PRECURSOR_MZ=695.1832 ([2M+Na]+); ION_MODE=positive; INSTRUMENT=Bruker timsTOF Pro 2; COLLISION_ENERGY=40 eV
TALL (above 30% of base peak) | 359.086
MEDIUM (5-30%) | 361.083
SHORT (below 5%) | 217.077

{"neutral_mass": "336.0966", "formula": "C16H20N2O2S2", "precursor_ion": "C32H40N4NaO4S4+", "fragments": "359.086 C16H20N2NaO2S2+", "groups": "sulfone, benzene ring, thiazole", "name": "4-[(benzenesulfonyl)methyl]-N-cyclohexyl-1,3-thiazol-2-amine", "smiles": "O=S(=O)(Cc1csc(NC2CCCCC2)n1)c1ccccc1"}
